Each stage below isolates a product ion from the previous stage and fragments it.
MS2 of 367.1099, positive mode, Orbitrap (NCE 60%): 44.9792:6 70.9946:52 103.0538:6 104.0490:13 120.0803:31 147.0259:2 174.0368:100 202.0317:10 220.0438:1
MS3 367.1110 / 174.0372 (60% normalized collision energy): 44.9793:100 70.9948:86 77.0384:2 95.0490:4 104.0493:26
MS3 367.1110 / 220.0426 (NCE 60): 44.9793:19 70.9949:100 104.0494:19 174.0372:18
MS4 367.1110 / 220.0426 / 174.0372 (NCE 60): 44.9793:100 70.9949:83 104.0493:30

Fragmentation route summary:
C20H19N2O3S+, minus C10H11NO3 gives C10H8NS+
Question: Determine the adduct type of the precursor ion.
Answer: [M+H]+
Question: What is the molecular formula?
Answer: C20H18N2O3S
Question: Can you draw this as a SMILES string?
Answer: O=C(Cc1csc(-c2ccccc2)n1)NC(Cc1ccccc1)C(=O)O
